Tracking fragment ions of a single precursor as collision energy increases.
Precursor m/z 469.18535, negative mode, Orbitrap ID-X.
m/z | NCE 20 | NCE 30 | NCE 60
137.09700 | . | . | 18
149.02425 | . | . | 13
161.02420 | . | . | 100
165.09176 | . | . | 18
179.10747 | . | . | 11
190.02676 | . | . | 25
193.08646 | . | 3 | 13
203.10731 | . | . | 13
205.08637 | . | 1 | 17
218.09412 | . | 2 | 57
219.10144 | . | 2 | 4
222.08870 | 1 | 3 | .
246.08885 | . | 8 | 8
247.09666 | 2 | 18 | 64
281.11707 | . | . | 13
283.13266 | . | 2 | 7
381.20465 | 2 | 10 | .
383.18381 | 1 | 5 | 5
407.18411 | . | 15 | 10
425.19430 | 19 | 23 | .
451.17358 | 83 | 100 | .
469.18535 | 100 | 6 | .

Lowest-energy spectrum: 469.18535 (C26H29O8-) on top. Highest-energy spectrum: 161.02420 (C9H5O3-) on top.
Ionized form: [M-H]-
Peak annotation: 451.17358 C26H27O7-, 425.19430 C25H29O6-, 407.18411 C25H27O5-, 381.20465 C24H29O4-, 247.09666 C14H15O4-, 218.09412 C13H14O3-, 205.08637 C12H13O3-, 203.10731 C13H15O2-
Write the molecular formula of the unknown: C26H30O8
Structure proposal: CCCCCc1cc2cc(O)cc(Oc3c(O)cc(O)c(C(=O)O)c3CCCCC)c2c(=O)o1
